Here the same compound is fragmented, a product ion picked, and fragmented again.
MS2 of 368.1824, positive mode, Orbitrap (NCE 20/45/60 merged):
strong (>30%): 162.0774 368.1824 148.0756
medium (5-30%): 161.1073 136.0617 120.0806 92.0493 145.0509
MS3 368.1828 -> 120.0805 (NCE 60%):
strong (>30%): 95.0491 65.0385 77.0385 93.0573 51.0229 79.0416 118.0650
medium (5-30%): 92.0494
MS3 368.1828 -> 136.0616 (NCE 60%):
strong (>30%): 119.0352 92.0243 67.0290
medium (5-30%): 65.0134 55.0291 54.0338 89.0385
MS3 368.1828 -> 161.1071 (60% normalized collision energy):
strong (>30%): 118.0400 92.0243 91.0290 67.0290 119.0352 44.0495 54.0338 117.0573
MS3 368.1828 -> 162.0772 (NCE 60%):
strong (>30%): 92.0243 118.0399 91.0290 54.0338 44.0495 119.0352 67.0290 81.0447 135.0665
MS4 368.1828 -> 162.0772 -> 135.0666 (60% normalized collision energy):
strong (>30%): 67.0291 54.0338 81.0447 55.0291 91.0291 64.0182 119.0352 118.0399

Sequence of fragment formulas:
C18H22N7O2+ -(C10H12N6O2)-> C8H10N+
C18H22N7O2+ -(C13H16N2O2)-> C5H6N5+
C18H22N7O2+ -(C8H9N5O2)-> C10H13N2+
C18H22N7O2+ -(C11H14N2O2)-> C7H8N5+ -(CHN)-> C6H7N4+
ADDUCT: [M+H]+
FORMULA: C18H21N7O2
SMILES: n1cnc2c(ncn2C(C)C(=O)N(C)C2CCOC2c2cccnc2)c1N
